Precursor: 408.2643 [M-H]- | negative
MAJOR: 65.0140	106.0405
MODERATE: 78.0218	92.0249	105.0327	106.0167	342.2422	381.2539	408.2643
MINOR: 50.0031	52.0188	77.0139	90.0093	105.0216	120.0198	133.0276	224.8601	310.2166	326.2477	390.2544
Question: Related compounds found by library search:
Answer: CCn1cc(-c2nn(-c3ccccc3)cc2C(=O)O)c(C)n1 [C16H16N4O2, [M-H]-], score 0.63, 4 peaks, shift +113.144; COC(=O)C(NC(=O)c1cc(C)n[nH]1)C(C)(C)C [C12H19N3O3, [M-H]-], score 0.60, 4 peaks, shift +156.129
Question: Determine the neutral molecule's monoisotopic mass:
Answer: 409.2729
Question: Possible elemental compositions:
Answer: C20H35F4N3O (-0.1 ppm), C15H33F2N9O2 (-2.3 ppm), C25H35N3O2 (-3.3 ppm); 17 CHNOPSFCl formulas within 5 ppm
Question: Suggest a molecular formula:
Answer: C25H35N3O2
Question: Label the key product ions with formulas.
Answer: 381.2539 C24H33N2O2-, 106.0405 C5H4N3-, 106.0167 C5H2N2O-, 92.0249 C4H2N3-, 65.0140 C3HN2-
Question: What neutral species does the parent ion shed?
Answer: CHN (hydrogen cyanide) to 381.2539
Question: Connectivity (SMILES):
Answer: CC1(O)CCC2C(CCC3C2CCC2(C)C(C(=O)Cn4cc(C#N)cn4)CCC32)C1
Question: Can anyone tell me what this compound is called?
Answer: Zuranolone
Question: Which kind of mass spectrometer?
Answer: Orbitrap ID-X
Question: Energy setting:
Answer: NCE 60%
